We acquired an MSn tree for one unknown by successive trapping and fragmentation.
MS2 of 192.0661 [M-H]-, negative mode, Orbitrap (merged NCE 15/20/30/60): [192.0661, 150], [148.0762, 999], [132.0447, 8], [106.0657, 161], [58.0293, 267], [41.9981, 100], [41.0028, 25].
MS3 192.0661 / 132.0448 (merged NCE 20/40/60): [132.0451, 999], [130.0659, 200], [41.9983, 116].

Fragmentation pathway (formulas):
C10H10NO3-, minus C2H4O2 gives C8H6NO-
1. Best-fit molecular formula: C10H11NO3
2. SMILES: CC(=O)Nc1cc(C(=O)O)ccc1C
3. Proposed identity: 3-acetamido-4-methylbenzoic acid
